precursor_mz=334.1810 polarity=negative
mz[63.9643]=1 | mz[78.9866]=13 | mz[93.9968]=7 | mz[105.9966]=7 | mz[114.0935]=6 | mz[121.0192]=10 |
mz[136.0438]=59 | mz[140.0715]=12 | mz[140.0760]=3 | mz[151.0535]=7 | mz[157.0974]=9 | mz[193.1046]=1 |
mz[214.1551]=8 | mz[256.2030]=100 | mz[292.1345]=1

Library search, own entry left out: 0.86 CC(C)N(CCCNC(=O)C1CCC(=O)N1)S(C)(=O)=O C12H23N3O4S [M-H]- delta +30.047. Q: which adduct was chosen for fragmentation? [M-H]-. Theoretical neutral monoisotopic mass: 335.1879. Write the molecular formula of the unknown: C14H29N3O4S. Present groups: amide, sulfonamide. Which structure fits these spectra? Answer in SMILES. CC(C)(C)C(=O)NCC(=O)NCCCN(C(C)C)S(C)(=O)=O. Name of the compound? 2,2-dimethyl-N-[({3-[N-(propan-2-yl)methanesulfonamido]propyl}carbamoyl)methyl]propanamide. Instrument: Bruker timsTOF Pro 2. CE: 40 eV. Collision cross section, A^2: 180.7.
